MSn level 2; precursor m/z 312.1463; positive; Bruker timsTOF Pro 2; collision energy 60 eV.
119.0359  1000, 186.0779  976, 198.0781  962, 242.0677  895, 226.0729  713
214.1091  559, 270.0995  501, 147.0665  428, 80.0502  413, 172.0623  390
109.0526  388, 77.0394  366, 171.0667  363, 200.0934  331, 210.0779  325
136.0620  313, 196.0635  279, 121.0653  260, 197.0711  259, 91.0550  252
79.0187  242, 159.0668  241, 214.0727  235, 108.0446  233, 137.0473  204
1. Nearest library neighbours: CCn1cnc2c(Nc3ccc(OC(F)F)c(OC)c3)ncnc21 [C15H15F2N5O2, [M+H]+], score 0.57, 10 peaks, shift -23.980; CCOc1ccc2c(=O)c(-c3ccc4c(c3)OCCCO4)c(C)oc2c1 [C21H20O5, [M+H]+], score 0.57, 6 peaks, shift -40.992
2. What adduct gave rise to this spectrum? [M+H]+
3. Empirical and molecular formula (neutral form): C16H17N5O2
4. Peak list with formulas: 242.0677 C11H8N5O2+, 198.0781 C10H8N5+, 119.0359 C5H3N4+
5. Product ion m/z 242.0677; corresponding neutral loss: C5H10
6. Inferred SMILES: CCn1cnc2c(Nc3ccc4c(c3)OCCCO4)ncnc21
